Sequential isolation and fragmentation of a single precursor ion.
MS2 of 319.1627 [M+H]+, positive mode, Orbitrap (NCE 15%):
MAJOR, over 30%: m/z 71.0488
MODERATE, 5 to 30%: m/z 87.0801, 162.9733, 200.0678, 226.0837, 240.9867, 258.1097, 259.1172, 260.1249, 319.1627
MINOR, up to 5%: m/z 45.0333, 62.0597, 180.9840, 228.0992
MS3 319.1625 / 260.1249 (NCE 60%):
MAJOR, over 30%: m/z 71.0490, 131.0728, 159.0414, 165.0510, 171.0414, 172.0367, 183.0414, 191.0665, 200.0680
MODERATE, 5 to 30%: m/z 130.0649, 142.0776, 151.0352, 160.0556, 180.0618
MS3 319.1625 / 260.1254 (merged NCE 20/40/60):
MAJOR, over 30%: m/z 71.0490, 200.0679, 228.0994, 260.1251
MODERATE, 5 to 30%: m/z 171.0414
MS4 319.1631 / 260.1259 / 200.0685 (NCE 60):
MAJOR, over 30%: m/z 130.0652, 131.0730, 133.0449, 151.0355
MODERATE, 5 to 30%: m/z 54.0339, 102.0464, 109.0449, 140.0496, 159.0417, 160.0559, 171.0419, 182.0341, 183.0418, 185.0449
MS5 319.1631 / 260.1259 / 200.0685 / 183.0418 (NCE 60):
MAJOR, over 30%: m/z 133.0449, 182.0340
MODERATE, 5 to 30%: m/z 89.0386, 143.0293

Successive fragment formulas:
C15H22F3N2O2+, minus C2H5NO gives C13H17F3NO+, minus C3H8O gives C10H9F3N+, minus H3N gives C10H6F3+
FORMULA	C15H21F3N2O2
NAME	fluvoxamine
SMILES	COCCCCC(=NOCCN)c1ccc(C(F)(F)F)cc1
